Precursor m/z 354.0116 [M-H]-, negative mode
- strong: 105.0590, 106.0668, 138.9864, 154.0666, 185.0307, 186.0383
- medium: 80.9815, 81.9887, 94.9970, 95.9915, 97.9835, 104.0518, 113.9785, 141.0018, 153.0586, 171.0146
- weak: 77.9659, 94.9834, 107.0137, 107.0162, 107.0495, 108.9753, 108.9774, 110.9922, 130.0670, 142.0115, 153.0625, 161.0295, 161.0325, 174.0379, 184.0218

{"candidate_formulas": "C14H13NO6S2 (+1.3 ppm), C8H15F2NO8S2 (-5.2 ppm), C19H8ClF2NO2 (-6.4 ppm); 133 CHNOPSFCl formulas within 10 ppm", "formula": "C14H13NO6S2", "fragments": "141.0018 C6H5O2S-, 138.9864 C6H3O2S-, 106.0668 C7H8N-, 105.0590 C7H7N-, 97.9835 C4H2OS-, 94.9970 C5H3S-, 81.9887 C4H2S-, 80.9815 C4HS-", "smiles": "COC(=O)c1cc(S(=O)(=O)Nc2ccc(C)cc2C(=O)O)cs1", "instrument": "Bruker timsTOF Pro 2", "collision_energy": "60 eV", "ccs": "177.0"}
